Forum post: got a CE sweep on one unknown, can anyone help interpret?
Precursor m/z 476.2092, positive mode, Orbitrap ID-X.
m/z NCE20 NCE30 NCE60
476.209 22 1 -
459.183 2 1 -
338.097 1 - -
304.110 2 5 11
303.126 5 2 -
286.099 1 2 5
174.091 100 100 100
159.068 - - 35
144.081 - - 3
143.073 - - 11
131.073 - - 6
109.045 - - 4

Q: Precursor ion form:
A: [M+H]+
Q: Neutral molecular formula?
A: C26H26FN5O3
Q: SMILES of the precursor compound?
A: COc1ccc2[nH]cc(CCNC(=O)c3cc4n(n3)CCCN(Cc3ccc(F)cc3)C4=O)c2c1
